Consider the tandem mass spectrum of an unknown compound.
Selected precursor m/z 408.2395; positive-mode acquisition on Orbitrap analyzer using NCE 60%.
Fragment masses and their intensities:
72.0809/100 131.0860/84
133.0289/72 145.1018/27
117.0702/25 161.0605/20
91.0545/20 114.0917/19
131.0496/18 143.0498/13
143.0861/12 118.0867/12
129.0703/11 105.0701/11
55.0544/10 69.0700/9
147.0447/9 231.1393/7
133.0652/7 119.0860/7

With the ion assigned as [M+H]+, the free molecule has mass 408.2395 - 1.0073 = 407.2322.
Formula: C22H33NO6, +3.5 ppm, RDBE 7 (one of 25 candidates at 5 ppm).
Observed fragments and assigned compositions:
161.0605 C10H9O2+, loss of C12H25NO4
145.1018 C11H13+, loss of C11H21NO6
133.0289 C8H5O2+, loss of C14H29NO4
131.0860 C10H11+, loss of C12H23NO6
131.0496 C9H7O+, loss of C13H27NO5
117.0702 C9H9+, loss of C13H25NO6
114.0917 C6H12NO+, loss of C16H22O5
91.0545 C7H7+, loss of C15H27NO6
72.0809 C4H10N+, loss of C18H24O6; valine immonium
Source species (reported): Penicillium solitum
The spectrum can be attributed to Berkedrimane B, C22H33NO6, CC(=O)NC(C(=O)OC1CCC(C)(C)C2CC=C3C(=O)OCC3(O)C12C)C(C)C.
